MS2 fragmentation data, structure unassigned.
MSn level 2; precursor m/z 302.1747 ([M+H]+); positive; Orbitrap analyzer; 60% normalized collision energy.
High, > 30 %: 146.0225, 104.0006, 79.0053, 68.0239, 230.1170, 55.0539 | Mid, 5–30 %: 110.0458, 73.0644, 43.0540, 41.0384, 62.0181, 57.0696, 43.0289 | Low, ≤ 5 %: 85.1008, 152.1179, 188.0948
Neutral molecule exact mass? 301.1669. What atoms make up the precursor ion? C13H25ClN5O+. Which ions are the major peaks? 230.1170 C9H17ClN5+; 146.0225 C3H5ClN5+; 110.0458 C3H4N5+; 73.0644 C4H9O+; 57.0696 C4H9+; 55.0539 C4H7+; 43.0540 C3H7+; 41.0384 C3H5+. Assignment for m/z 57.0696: C4H9+. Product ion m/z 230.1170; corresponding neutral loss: C4H8O. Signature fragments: 57.0696 = butyl cation. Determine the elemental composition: C13H24ClN5O. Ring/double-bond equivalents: 4. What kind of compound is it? Aminotriazines. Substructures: alcohol; aniline nitrogen; aryl chloride. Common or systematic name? 2-{[4-chloro-6-(hexylamino)-1,3,5-triazin-2-yl]amino}-2-methyl-1-propanol. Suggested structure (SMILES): CCCCCCNc1nc(Cl)nc(NC(C)(C)CO)n1.
